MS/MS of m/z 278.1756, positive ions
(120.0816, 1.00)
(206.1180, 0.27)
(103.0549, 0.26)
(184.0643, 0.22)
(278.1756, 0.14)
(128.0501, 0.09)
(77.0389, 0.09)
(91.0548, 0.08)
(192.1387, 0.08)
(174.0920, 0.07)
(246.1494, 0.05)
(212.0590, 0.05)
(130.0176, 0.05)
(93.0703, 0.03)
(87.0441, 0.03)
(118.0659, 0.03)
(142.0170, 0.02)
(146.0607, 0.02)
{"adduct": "[M+H]+", "candidate_formulas": "C9H23N7OS (-0.6 ppm), C16H23NO3 (+1.9 ppm), C13H24FNO4 (-2.2 ppm), C9H20FN7O2 (+7.5 ppm); 8 CHNOPSFCl formulas within 10 ppm", "formula": "C16H23NO3", "fragments": "206.1180 C12H16NO2+; 120.0816 C8H10N+; 103.0549 C8H7+", "smiles": "COCCC(=O)N1CC(c2ccccc2)OCC1(C)C", "instrument": "Bruker timsTOF Pro 2", "collision_energy": "stepped 20/40/60 eV", "ccs": "163.5"}
